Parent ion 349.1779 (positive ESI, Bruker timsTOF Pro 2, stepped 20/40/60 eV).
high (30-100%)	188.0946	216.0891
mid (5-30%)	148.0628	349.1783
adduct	[M+H]+
precursor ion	C19H21N6O+
fragments	216.0891 C10H10N5O+; 188.0946 C9H10N5+; 148.0628 C6H6N5+
formula	C19H20N6O
rdbe	13
groups	amide; benzene ring; imidazole; pyrimidine
smiles	O=C(CNc1ncnc2c1ncn2C1CC1)N1CCCc2ccccc21
name	2-[(9-cyclopropyl-9H-purin-6-yl)amino]-1-(1,2,3,4-tetrahydroquinolin-1-yl)ethan-1-one
